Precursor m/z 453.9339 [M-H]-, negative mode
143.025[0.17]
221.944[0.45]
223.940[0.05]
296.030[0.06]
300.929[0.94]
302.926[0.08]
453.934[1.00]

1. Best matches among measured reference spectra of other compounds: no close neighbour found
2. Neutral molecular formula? C16H11BrFN3O3S2
3. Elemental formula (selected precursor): C16H10BrFN3O3S2-
4. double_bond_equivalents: 12
5. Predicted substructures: amide, sulfone, benzene ring, aryl fluoride, aryl bromide
6. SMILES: CS(=O)(=O)c1ccc(C(=O)Nc2nc(-c3ccc(F)cc3)ns2)cc1Br
7. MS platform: Bruker timsTOF Pro 2
8. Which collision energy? stepped 20/40/60 eV
9. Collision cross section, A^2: 195.7
